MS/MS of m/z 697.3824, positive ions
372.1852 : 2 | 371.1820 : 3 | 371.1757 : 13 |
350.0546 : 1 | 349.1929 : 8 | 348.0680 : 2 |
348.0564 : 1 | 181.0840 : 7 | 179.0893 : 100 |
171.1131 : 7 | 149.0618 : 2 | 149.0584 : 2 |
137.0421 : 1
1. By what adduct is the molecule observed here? [2M+H]+
2. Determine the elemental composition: C19H28N2O2S
3. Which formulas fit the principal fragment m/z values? 349.1929 C19H29N2O2S+; 179.0893 C11H15S+; 171.1131 C8H15N2O2+
4. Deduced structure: c1cc(SC(C)C)ccc1C(C)NC(=O)C1CCN(C(C)=O)CC1
5. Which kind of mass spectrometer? Bruker timsTOF Pro 2
6. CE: 40 eV
7. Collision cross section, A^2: 264.7
